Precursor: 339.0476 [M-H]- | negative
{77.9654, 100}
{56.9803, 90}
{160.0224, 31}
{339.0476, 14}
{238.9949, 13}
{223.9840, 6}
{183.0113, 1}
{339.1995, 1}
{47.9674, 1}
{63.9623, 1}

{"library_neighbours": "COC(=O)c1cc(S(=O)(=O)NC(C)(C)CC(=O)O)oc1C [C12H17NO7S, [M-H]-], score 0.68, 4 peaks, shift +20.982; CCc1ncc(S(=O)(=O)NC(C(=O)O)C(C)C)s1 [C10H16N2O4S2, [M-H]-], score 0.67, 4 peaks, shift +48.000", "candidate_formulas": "C14H16N2O4S2 (-0.8 ppm), C12H10F2N6O2S (-1.5 ppm), C10H4F4N10 (-2.3 ppm), C8H19Cl2FN4O3S (+2.9 ppm); 59 CHNOPSFCl formulas within 5 ppm", "formula": "C14H16N2O4S2", "precursor_ion": "C14H15N2O4S2-", "fragments": "238.9949 C9H7N2O2S2-, 223.9840 C9H6NO2S2-, 160.0224 C9H6NS-, 77.9654 NO2S-", "smiles": "CC(C)C(NS(=O)(=O)c1cnc(-c2ccccc2)s1)C(=O)O", "instrument": "Orbitrap ID-X, MSn scans merged into one pseudo-MS2", "collision_energy": "NCE 20/30/40/60 merged"}
